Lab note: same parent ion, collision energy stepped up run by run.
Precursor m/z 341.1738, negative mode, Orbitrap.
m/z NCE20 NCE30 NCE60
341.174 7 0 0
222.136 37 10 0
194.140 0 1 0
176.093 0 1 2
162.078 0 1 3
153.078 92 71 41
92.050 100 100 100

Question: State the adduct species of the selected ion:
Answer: [M-H]-
Question: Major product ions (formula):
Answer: 222.136 C10H16N5O-; 92.050 C6H6N-
Question: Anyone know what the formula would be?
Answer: C17H22N6O2
Question: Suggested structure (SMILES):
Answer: CN(C)c1nc(N2CCOCC2)ncc1NC(=O)Nc1ccccc1
